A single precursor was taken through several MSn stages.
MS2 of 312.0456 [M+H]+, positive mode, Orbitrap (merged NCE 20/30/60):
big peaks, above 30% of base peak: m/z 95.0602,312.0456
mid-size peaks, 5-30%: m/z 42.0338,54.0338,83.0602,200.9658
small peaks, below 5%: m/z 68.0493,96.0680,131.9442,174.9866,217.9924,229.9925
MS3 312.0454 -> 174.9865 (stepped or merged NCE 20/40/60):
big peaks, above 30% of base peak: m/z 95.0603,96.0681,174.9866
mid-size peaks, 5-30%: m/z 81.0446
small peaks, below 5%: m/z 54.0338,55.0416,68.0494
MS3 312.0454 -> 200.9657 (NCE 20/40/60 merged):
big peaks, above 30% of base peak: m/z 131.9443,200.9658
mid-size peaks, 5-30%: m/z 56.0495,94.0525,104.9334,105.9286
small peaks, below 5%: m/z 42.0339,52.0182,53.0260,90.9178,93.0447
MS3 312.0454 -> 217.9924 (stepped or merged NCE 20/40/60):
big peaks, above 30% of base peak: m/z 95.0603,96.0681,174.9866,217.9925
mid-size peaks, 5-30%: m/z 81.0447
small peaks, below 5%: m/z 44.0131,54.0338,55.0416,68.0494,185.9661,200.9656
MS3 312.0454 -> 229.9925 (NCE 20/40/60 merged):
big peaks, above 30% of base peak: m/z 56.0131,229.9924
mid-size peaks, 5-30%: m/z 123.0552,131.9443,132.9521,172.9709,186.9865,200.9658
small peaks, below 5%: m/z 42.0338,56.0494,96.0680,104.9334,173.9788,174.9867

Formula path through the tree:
C11H15BrN5O+ -(C6H7N3O)-> C5H8BrN2+
C11H15BrN5O+ -(C5H9N3)-> C6H6BrN2O+
C11H15BrN5O+ -(C5H6N2)-> C6H9BrN3O+
C11H15BrN5O+ -(C4H6N2)-> C7H9BrN3O+
Q: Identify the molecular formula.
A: C11H14BrN5O
Q: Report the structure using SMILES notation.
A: Cc1nn(C)c(C(=O)NCc2cnn(C)c2)c1Br
Q: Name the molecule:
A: 4-bromo-1,3-dimethyl-N-[(1-methyl-1H-pyrazol-4-yl)methyl]-1H-pyrazole-5-carboxamide
